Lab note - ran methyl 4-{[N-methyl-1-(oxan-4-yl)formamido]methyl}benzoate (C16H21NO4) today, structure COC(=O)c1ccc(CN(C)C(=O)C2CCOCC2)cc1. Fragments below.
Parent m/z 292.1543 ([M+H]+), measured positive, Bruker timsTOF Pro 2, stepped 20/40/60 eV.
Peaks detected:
67.0543 2
77.0384 9
78.0463 5
85.0649 10
89.0385 3
90.0467 9
91.0544 12
106.0413 3
113.0602 3
118.0417 7
121.0652 93
142.0867 5
149.0602 100
180.1025 25
260.1278 5
274.1447 4
292.1549 54
CCS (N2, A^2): 171.7
